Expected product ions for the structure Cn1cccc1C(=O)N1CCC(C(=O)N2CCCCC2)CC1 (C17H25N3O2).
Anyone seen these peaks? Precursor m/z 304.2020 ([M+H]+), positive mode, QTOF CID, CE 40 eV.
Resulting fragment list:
  69.070  2 C5H9+
  80.050  5 C5H6N+
  98.097  4 C6H12N+
  108.045  100 C6H6NO+
  112.076  22 C6H10NO+
  223.145  5 C12H19N2O2+
